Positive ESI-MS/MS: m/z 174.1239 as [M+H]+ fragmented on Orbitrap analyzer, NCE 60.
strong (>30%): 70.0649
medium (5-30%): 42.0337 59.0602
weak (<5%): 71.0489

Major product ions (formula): 70.0649 C4H8N+; 59.0602 C2H7N2+; 42.0337 C2H4N+. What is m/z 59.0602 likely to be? C2H7N2+. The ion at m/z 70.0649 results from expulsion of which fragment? C3H8N2O2. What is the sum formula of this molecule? C7H15N3O2. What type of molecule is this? Organic acids and derivatives > Carboxylic acids and derivatives > Amino acids, peptides, and analogues. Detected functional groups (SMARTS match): carboxylic acid, primary amine. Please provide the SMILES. O=C(O)C(N)CCCN=C(C)N. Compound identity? N5-(1-Iminoethyl)ornithine.
